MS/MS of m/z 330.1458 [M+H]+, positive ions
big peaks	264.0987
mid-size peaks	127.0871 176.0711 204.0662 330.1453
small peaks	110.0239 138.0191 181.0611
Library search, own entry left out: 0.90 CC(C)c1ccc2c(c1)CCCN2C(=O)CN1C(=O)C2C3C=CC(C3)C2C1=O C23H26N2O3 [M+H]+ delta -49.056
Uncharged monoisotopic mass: 329.1376
Which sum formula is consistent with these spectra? C17H19N3O4
Peak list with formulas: 264.0987 C12H14N3O4+; 204.0662 C11H10NO3+; 181.0611 C8H9N2O3+; 176.0711 C10H10NO2+; 127.0871 C6H11N2O+
Connectivity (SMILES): C12C(=O)N(CC(=O)N(C)Cc3cc(C)on3)C(=O)C1C1C=CC2C1
MS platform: Bruker timsTOF Pro 2
Which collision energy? 20 eV
